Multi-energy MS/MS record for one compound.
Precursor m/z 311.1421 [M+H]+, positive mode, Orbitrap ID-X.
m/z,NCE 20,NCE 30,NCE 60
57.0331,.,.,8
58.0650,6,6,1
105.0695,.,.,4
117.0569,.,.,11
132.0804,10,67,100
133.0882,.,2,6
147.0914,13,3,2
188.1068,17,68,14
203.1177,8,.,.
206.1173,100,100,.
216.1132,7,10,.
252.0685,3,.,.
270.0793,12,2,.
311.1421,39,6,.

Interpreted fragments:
188.1068 C12H14NO+; 132.0804 C9H10N+
What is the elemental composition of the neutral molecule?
C15H22N2O3S
Chemical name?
5-METHYL-1-PROPANOYL-N-PROPYL-2,3-DIHYDRO-1H-INDOLE-6-SULFONAMIDE
Which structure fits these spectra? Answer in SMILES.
c1(C)cc2c(cc1S(=O)(=O)NCCC)N(C(=O)CC)CC2
